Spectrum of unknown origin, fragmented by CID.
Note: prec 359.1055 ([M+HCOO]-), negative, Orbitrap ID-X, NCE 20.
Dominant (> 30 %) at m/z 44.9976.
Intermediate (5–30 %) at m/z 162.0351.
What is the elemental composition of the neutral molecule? C17H15FN2O3. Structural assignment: Cc1cc(C(=O)NCc2cc(-c3ccc(F)cc3)on2)c(C)o1.
